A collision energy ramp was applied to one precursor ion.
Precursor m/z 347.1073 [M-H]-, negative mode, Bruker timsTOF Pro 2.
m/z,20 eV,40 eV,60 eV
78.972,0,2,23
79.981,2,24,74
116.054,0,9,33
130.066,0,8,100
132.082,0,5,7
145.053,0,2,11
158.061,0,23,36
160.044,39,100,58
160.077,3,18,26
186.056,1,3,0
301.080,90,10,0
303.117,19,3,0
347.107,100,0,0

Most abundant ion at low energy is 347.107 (C17H19N2O4S-); at high energy it is 130.066 (C9H8N-).
Question: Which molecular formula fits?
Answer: C17H20N2O4S
Question: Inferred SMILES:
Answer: CN1C(=O)CC(C(=O)NC2(C(=O)O)CCSCC2)c2ccccc21
